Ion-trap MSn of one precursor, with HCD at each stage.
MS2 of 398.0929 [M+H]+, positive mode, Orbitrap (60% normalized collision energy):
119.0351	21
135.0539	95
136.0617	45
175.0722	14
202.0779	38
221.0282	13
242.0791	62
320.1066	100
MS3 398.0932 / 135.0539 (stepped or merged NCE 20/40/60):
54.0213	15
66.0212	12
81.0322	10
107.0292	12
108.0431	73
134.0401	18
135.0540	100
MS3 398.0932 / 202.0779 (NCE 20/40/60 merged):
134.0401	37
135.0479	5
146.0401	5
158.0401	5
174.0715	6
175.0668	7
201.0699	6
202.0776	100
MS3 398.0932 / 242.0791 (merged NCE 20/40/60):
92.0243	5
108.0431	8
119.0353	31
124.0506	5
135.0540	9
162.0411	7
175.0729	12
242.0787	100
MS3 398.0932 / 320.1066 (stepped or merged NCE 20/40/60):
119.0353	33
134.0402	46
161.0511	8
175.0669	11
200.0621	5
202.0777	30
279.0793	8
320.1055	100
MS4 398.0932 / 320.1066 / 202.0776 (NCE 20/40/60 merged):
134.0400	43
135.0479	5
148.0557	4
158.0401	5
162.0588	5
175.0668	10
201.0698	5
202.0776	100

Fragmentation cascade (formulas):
C18H14ClFN7O+, minus C7H5ClN4O gives C11H9FN3+
C18H14ClFN7O+, minus C8H6ClF gives C10H8N7O+
C18H14ClFN7O+, minus C2H3ClO gives C16H11FN7+, minus C5H2N4 gives C11H9FN3+
{"formula": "C18H13ClFN7O", "smiles": "Cc1nn(-c2ncnc3nc[nH]c23)c2c1C(c1ccc(F)cc1Cl)CC(=O)N2", "name": "TM-N1324"}
